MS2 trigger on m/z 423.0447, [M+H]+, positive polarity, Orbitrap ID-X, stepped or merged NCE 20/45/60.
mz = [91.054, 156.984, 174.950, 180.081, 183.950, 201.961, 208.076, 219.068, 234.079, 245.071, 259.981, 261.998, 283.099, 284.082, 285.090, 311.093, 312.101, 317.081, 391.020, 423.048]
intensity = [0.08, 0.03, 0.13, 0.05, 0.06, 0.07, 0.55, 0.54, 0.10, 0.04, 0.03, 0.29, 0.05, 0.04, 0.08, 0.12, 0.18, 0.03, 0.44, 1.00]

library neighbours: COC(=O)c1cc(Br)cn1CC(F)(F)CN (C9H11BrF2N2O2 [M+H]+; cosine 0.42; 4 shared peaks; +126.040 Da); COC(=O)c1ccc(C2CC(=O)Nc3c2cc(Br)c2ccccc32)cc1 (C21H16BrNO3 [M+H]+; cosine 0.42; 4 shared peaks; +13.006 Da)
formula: C20H15BrN4O2
name: METHYL 2-({6-BROMO-2-PHENYLIMIDAZO[1,2-A]PYRAZIN-3-YL}AMINO)BENZOATE
smiles: O(C)C(=O)c1ccccc1Nc1c(-c2ccccc2)nc2cnc(Br)cn12
